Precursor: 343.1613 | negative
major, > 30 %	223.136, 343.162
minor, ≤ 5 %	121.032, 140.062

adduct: [M-H]-
formula: C15H25FN4O2S
precursor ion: C15H24FN4O2S-
fragments: 223.136 C11H16FN4-; 140.062 C6H7FN3-
rdbe: 5
groups: sulfonamide; pyrrolidine; pyrimidine; aryl fluoride
smiles: CCCCS(=O)(=O)N1CCC(CNc2ncnc(CC)c2F)C1
instrument: Bruker timsTOF Pro 2
collision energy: 20 eV
ccs: 178.1
